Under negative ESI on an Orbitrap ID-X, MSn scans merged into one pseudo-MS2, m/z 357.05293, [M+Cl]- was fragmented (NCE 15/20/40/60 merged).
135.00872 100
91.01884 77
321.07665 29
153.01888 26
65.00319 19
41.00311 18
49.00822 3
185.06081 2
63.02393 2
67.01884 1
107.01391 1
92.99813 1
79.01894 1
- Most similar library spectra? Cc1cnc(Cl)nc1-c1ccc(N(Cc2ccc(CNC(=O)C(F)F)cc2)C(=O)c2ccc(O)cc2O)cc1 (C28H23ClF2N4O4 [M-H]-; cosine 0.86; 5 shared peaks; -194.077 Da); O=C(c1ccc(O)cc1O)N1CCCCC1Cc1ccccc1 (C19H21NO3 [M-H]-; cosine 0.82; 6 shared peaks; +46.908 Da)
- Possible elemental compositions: C8H18F3N4O2PS (-1.5 ppm), C19H14O5 (-1.8 ppm), C9H18ClF3N4OS (-2.1 ppm), C14H23ClO2S2 (+2.3 ppm), C11H19Cl2F3N2O (+2.7 ppm); 44 CHNOPSFCl formulas within 5 ppm
- Which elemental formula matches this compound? C19H14O5
- Major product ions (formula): 321.07665 C19H13O5-; 153.01888 C7H5O4-; 135.00872 C7H3O3-; 91.01884 C6H3O-; 41.00311 C2HO-
- Structure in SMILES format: O=C(COC(=O)c1ccc(O)cc1O)c1ccc2ccccc2c1
- What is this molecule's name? 2-(2-naphthyl)-2-oxoethyl 2,4-dihydroxybenzoate
